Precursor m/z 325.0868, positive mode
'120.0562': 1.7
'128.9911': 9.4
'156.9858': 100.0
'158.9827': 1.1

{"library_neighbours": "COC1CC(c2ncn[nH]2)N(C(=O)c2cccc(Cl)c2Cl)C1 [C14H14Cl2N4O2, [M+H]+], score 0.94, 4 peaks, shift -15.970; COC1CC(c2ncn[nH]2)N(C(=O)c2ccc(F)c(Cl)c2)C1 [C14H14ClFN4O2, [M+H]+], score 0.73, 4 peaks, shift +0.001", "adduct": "[M+H]+", "formula": "C14H14ClFN4O2", "fragments": "156.9858 C7H3ClFO+; 128.9911 C6H3ClF+", "smiles": "COC1CC(c2ncn[nH]2)N(C(=O)c2ccc(F)cc2Cl)C1", "name": "5-[(2S,4R)-1-(2-chloro-4-fluorobenzoyl)-4-methoxypyrrolidin-2-yl]-1H-1,2,4-triazole", "instrument": "Bruker timsTOF Pro 2", "collision_energy": "40 eV", "ccs": "167.3"}
